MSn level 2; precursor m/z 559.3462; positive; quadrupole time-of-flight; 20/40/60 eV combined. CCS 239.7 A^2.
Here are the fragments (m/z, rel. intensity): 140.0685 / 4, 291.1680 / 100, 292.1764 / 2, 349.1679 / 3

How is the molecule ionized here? [2M+Na]+
Neutral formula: C14H24N2O3
RDBE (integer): 4
What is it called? (2S,4S)-N-[cyclobutyl(cyclopropyl)methyl]-4-hydroxy-2-(hydroxymethyl)pyrrolidine-1-carboxamide
Any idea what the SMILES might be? O=C(NC(C1CCC1)C1CC1)N1CC(O)CC1CO
